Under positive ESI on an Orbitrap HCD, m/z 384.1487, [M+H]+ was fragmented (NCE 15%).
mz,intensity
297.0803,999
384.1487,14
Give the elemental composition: C19H21N5O2S
Deduce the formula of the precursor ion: C19H22N5O2S+
Major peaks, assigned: 297.0803 C15H13N4OS+
Structure, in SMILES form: Cc1ccc(-n2ncc3c(C)nnc(SCC(=O)N4CCOCC4)c32)cc1
